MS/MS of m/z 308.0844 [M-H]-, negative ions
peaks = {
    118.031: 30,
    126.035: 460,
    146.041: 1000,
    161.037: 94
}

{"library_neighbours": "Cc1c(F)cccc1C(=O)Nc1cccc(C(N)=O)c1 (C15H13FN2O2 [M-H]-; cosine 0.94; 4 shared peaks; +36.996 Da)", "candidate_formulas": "C17H12FN3O2 (+1.0 ppm), C10H12FN9S (-1.2 ppm), C13H8FN9 (+9.7 ppm); 47 CHNOPSFCl formulas within 10 ppm", "formula": "C17H12FN3O2", "name": "N-(3-carbamoylphenyl)-6-fluoroquinoline-8-carboxamide", "smiles": "NC(=O)c1cccc(NC(=O)c2cc(F)cc3cccnc23)c1", "instrument": "Bruker timsTOF Pro 2", "collision_energy": "40 eV", "ccs": "176.4"}
